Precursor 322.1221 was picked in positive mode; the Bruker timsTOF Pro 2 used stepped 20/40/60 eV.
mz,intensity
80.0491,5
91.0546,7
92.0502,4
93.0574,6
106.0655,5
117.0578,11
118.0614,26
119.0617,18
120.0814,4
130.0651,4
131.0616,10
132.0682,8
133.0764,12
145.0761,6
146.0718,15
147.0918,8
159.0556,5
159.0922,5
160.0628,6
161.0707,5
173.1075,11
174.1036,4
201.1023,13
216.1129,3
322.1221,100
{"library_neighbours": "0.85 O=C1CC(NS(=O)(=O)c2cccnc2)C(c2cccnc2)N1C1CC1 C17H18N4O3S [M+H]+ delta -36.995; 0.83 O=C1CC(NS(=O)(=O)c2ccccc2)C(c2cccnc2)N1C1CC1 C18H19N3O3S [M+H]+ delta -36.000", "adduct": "[M+H]+", "formula": "C15H19N3O3S", "fragments": "201.1023 C12H13N2O+, 146.0718 C8H8N3+, 119.0617 C7H7N2+", "smiles": "O=C1CC(NS(=O)(=O)C2CC2)C(c2cccnc2)N1C1CC1"}
